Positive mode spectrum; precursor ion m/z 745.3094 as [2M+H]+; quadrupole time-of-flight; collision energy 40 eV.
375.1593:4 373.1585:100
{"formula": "C20H24N2O3S"}
